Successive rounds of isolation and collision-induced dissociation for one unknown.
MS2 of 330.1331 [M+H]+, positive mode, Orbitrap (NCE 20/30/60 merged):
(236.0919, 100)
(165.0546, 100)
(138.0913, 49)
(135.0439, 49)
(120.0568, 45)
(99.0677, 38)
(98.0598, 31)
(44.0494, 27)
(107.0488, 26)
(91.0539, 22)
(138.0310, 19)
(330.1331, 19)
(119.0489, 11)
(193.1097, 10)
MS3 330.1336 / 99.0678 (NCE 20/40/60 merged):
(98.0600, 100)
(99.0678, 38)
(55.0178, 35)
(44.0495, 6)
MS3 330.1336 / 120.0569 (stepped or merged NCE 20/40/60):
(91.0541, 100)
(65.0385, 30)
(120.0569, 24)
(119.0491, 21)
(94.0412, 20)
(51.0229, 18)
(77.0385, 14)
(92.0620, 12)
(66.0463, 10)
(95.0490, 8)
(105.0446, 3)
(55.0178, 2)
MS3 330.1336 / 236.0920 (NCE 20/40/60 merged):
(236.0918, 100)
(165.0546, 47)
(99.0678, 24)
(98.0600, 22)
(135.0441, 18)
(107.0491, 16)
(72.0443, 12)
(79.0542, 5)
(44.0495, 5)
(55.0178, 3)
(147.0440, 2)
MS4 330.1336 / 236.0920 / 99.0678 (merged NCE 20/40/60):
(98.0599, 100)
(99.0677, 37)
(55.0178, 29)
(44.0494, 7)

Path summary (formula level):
C18H20NO5+, minus C13H11O4 gives C5H9NO+
C18H20NO5+, minus C10H12NO4 gives C8H8O+
C18H20NO5+, minus C6H6O gives C12H14NO4+, minus C7H5O3 gives C5H9NO+
{"formula": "C18H19NO5", "smiles": "CC(Oc1ccc2c(c1)OCO2)C(=O)NCCOc1ccccc1"}
